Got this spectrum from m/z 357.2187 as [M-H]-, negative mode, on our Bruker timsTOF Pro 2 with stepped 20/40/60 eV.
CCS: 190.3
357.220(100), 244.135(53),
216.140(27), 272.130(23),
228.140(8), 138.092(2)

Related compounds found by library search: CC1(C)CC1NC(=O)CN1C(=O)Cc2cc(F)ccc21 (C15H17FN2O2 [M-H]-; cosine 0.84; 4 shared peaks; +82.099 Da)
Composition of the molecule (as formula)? C21H30N2O3
Annotated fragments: 272.130 C16H18NO3-, 244.135 C15H18NO2-, 228.140 C15H18NO-, 216.140 C14H18NO-
NEUTRAL_LOSSES: C5H11N (piperidine) to 272.130
Deduced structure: C1CCC(CCC(=O)O)CN1C(C(=O)N1CCCCC1)c1ccccc1
